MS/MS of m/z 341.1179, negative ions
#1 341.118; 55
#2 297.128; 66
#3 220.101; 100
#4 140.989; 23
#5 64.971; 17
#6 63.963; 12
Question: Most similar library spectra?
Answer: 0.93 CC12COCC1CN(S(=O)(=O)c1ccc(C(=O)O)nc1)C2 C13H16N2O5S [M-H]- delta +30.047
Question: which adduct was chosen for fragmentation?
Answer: [M-H]-
Question: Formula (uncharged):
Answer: C15H22N2O5S
Question: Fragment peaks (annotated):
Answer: 297.128 C14H21N2O3S-, 220.101 C9H18NO3S-, 140.989 C5H3NO2S-, 64.971 HO2S-, 63.963 O2S-
Question: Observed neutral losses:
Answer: CO2 (carbon dioxide) to 297.128
Question: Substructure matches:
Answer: carboxylic acid, methoxy, sulfonamide, pyridine, pyrrolidine
Question: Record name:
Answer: 5-{[2-(methoxymethyl)-2-propylpyrrolidin-1-yl]sulfonyl}pyridine-2-carboxylic acid
Question: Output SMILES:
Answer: CCCC1(COC)CCCN1S(=O)(=O)c1ccc(C(=O)O)nc1
Question: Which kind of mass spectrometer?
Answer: Bruker timsTOF Pro 2
Question: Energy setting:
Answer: stepped 20/40/60 eV
Question: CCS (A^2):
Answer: 183.0
